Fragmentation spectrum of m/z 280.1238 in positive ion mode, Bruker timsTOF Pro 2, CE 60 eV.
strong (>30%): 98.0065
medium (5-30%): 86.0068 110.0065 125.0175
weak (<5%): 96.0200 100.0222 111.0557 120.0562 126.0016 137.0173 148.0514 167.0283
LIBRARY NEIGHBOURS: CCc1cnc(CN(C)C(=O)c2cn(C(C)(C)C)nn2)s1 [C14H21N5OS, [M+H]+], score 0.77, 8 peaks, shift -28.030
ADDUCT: [M+H]+
NEUTRAL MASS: 279.1154
FORMULA: C12H17N5OS
FRAGMENTS: 125.0175 C5H5N2S+; 98.0065 C4H4NS+; 86.0068 C3H4NS+
SMILES: CN(Cc1nccs1)C(=O)c1cn(C(C)(C)C)nn1
